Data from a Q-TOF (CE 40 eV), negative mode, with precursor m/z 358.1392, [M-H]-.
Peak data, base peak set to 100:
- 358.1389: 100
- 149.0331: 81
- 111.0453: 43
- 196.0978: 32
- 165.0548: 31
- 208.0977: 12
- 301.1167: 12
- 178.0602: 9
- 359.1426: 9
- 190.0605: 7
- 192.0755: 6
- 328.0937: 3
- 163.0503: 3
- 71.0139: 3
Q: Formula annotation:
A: C16H20F3N3O3
Q: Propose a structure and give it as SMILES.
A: CN(Cc1cn(C)nc1C(F)(F)F)C(=O)C1CC2(CC(C(=O)O)C2)C1
